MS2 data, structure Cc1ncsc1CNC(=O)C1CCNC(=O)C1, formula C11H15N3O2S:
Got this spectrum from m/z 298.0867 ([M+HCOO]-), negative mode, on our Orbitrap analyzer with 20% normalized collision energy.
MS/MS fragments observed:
strong (>30%): 44.9978 252.0814 [C11H14N3O2S-]
medium (5-30%): 141.0667 [C6H9N2O2-]
